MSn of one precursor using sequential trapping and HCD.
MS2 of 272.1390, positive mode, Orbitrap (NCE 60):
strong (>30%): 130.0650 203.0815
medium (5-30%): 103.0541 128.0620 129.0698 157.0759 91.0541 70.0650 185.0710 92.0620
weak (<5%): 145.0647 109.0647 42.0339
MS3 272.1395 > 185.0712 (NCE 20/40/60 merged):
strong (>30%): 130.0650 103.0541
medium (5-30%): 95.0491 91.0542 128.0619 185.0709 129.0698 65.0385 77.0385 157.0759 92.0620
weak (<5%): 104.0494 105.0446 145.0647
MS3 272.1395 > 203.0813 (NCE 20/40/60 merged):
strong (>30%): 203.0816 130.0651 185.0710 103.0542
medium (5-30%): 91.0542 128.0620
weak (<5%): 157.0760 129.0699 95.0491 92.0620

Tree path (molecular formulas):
C15H18N3O2+ -(C4H9NO)-> C11H9N2O+
Adduct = [M+H]+
Formula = C15H17N3O2
Smiles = Cc1ccc(-c2cc(C(=O)NC3(CO)CC3)[nH]n2)cc1
